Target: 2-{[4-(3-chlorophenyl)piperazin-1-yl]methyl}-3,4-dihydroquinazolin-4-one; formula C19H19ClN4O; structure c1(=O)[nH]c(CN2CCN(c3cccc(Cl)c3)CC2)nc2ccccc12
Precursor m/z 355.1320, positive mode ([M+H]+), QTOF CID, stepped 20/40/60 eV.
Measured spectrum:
{70.0653, 25 (C4H8N+) / 110.9998, 10 (C6H4Cl+) / 130.0658, 3 (C9H8N+) / 138.0110, 32 (C7H5ClN+) / 147.0553, 3 (C8H7N2O+) / 154.0426, 5 (C8H9ClN+) / 166.0423, 50 (C9H9ClN+) / 193.0532, 5 (C10H10ClN2+) / 194.0607, 22 / 209.0844, 100 (C11H14ClN2+) / 355.1328, 94 (C19H20ClN4O+)}
CCS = 189.2
